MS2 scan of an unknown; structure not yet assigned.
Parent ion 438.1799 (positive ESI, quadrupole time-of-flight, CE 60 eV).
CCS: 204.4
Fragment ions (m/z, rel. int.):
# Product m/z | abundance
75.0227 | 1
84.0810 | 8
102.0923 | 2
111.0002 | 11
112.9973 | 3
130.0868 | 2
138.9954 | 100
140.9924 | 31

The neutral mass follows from [M+H]+ as 438.1799 - 1.0073 = 437.1726 Da.
173 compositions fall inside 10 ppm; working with C21H28ClN3O5 (+2.0 ppm; RDBE 9).
Interpretation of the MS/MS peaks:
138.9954 C7H4ClO+, loss of C14H25N3O4
111.0002 C6H4Cl+, loss of C15H25N3O5
84.0810 C5H10N+, loss of C16H19ClN2O5
Assign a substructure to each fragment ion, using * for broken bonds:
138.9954 *C(=O)c1ccccc1Cl
111.0002 *c1ccccc1Cl
Correct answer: CC(C)C(NC(=O)c1ccccc1Cl)C(=O)NC1CCN(C(C(=O)O)C(C)C)C1=O with formula C21H28ClN3O5
